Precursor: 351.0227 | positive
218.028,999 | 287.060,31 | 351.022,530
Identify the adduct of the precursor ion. [M+H]+. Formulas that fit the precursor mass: C20H8ClFO3 (+2.4 ppm), C13H10N4O4S2 (+3.1 ppm), C20H11ClO2S (-4.0 ppm), C13H3ClN10O (-7.3 ppm), C10H3F5N6O3 (-9.3 ppm); 150 CHNOPSFCl formulas within 10 ppm. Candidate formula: C13H10N4O4S2. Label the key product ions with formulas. 218.028 C11H8NO2S+. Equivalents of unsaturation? 11. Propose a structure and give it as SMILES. O=S(=O)(Cc1csc(-c2ccc3c(c2)OCO3)n1)c1nnc[nH]1. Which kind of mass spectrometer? Bruker timsTOF Pro 2. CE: 20 eV. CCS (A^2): 175.8.
